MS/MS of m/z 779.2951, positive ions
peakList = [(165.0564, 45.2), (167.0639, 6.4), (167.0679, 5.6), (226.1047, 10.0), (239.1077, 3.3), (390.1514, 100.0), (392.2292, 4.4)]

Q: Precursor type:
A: [2M+H]+
Q: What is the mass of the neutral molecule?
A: 389.1439
Q: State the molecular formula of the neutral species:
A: C21H21F2NO4
Q: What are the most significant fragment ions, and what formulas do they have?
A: 390.1514 C21H22F2NO4+
Q: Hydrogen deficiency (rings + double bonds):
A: 11
Q: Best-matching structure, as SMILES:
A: c1(CN(C)C(=O)C2(c3c(F)cccc3F)CCC2)ccc(OCC(=O)O)cc1
Q: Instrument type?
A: Bruker timsTOF Pro 2
Q: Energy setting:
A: 40 eV
Q: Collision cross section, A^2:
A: 250.1
